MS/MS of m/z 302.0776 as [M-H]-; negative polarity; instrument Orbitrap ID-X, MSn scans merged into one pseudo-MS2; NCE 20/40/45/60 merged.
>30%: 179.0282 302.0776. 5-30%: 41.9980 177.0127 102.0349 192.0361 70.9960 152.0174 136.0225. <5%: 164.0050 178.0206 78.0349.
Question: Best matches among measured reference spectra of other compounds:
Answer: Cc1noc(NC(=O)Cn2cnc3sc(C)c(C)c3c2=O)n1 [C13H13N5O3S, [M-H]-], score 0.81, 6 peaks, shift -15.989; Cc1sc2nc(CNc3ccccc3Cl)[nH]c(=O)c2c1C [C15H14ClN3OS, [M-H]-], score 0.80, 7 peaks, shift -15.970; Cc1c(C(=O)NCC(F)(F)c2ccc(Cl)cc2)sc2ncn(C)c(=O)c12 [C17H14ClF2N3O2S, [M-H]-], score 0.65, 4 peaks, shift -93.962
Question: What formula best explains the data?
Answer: C15H14FN3OS
Question: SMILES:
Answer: Cc1sc2nc(CNc3ccc(F)cc3)[nH]c(=O)c2c1C
